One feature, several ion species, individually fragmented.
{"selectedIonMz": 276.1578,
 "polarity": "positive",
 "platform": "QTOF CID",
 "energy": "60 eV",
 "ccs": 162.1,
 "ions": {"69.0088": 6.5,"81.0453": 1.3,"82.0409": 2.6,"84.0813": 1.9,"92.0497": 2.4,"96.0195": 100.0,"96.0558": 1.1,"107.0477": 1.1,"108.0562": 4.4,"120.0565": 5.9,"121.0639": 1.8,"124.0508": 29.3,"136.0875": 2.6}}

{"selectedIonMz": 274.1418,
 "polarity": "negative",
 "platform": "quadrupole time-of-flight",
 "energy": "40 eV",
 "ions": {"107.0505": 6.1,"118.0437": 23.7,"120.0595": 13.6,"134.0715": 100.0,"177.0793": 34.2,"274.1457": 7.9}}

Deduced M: 275.1505 from 276.1578 as [M+H]+; 275.1491 from 274.1418 as [M-H]-.
1. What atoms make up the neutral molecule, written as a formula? C12H17N7O
2. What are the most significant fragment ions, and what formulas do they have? from the [M-H]- precursor, 177.0793 C8H9N4O-, 134.0715 C7H8N3-
3. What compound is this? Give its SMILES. CCn1ncc(C(=O)N2CCCCC2c2nc[nH]n2)n1
4. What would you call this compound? 1-(2-ethyl-2H-1,2,3-triazole-4-carbonyl)-2-(1H-1,2,4-triazol-3-yl)piperidine
